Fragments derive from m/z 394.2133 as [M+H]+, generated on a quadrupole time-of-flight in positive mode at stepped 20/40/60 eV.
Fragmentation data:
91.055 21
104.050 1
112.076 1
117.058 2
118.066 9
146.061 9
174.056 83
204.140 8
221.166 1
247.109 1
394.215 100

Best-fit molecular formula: C23H27N3O3
Can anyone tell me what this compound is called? N-[(4-benzyl-1,4-oxazepan-2-yl)methyl]-2-oxo-1,2,3,4-tetrahydroquinoline-6-carboxamide
Annotation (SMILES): O=C1CCc2cc(C(=O)NCC3CN(Cc4ccccc4)CCCO3)ccc2N1
